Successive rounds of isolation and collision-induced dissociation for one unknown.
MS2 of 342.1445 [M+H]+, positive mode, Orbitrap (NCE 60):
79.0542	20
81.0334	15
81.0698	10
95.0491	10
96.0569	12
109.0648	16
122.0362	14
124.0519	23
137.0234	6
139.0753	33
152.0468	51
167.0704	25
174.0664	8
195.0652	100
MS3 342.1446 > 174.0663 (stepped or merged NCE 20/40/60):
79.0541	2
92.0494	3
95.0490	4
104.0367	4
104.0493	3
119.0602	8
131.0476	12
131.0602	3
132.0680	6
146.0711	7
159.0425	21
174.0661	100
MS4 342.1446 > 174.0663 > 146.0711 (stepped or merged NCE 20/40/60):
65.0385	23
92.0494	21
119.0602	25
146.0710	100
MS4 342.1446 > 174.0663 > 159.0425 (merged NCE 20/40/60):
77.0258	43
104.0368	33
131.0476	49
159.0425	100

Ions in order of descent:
C18H20N3O4+ -(C9H12O3)-> C9H8N3O+ -(CO)-> C8H8N3+
C18H20N3O4+ -(C9H12O3)-> C9H8N3O+ -(CH3)-> C8H5N3O+
FORMULA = C18H19N3O4
SMILES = COc1cc(C(=O)Nc2nc3ccccc3n2C)cc(OC)c1OC
NAME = 3,4,5-trimethoxy-N-(1-methyl-1H-benzimidazol-2-yl)benzamide
